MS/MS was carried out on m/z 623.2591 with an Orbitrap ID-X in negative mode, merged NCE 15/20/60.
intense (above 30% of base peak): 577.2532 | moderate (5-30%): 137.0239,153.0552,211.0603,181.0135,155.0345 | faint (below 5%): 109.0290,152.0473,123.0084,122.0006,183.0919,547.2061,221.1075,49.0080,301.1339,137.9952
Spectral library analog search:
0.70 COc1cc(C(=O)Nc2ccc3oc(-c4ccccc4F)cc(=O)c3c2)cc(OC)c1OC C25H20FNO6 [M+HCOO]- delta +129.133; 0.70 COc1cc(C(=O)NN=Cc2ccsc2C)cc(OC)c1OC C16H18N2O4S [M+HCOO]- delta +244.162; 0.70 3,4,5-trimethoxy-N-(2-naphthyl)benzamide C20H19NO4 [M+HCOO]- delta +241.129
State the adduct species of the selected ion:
[M+HCOO]-
Neutral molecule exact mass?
578.2628
Formula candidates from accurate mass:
C29H38N8OS2 (-0.2 ppm), C25H47Cl2F2N2O4P (-1.7 ppm), C32H38N2O8 (-3.3 ppm), C38H36F2O3 (-4.1 ppm), C33H42N2O3S2 (-4.8 ppm); 228 CHNOPSFCl formulas within 5 ppm
Q: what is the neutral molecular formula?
C32H38N2O8
Predicted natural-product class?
Alkaloids / Tryptophan alkaloids
Molecule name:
Deserpidine
Tentative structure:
c1c(C(=O)OC2CC3CN4CCc5c([nH]c6ccccc56)C4CC3C(C(=O)OC)C2OC)cc(OC)c(OC)c1OC
